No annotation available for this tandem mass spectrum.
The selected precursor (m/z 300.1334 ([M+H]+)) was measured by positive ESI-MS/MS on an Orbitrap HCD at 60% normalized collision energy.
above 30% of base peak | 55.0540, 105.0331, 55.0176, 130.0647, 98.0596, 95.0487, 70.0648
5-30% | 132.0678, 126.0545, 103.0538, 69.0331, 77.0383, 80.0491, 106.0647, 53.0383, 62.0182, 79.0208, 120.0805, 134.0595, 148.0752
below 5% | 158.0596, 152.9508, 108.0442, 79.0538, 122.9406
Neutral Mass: 299.1270
Precursor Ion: C16H18N3O3+
Formula: C16H17N3O3
Rdbe: 10
Groups: amide; lactam; benzene ring
Smiles: Cc1noc(-c2ccccc2)c1NC(=O)C1CCNC(=O)C1
